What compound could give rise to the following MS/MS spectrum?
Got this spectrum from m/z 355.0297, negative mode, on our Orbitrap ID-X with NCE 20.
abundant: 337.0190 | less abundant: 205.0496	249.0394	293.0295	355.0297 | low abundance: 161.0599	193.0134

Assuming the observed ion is [M-H]-, M is 355.0297 + 1.0073 = 356.0370 Da.
Searched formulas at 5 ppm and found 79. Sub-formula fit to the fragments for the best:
C14H11F2N2O5P -1.1 ppm, 100%
C8H19ClFN2O6PS -1.2 ppm, 100%
C9H17N4O5PS2 -2.3 ppm, 100%
C14H12O11 -2.8 ppm, 100%
Parsimony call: C14H12O11 (-2.8 ppm, RDBE 9) beats C14H11F2N2O5P, which covers the fragments equally but needs more heteroatom kinds.
The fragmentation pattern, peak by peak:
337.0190 C14H9O10-, loss of water (H2O)
293.0295 C13H9O8-, loss of CH2O3
249.0394 C12H9O6-, loss of C2H2O5
193.0134 C9H5O5-, loss of C5H6O6
Parts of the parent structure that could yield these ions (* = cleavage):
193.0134 *C1OC(=O)c2cc(O)c(O)c(O)c2C1*
Identify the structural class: Benzenoids > Benzene and substituted derivatives
Identity: (2R)-2-[(3S)-3-carboxy-5,6,7-trihydroxy-1-oxo-3,4-dihydro-1H-2-benzopyran-4-yl]butanedioic acid, C14H12O11, structure O=C(O)CC(C(=O)O)C1c2c(cc(O)c(O)c2O)C(=O)OC1C(=O)O.
